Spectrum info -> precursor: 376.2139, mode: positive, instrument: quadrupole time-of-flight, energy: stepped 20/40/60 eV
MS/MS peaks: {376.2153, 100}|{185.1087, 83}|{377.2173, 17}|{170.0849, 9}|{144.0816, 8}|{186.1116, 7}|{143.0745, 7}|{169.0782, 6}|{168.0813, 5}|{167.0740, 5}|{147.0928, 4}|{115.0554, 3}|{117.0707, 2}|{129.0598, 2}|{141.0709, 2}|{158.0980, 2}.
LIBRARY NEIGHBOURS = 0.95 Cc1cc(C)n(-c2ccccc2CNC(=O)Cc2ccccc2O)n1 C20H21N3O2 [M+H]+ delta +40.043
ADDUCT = [M+H]+
NEUTRAL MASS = 375.2059
FORMULA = C22H25N5O
FRAGMENTS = 185.1087 C12H13N2+; 170.0849 C11H10N2+; 169.0782 C11H9N2+; 168.0813 C12H10N+; 167.0740 C12H9N+; 147.0928 C9H11N2+
GROUPS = amide, benzene ring, pyridine, pyrrolidine, pyrazole
SMILES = Cc1cc(C)n(-c2ccccc2CNC(=O)c2cc(N3CCCC3)ccn2)n1
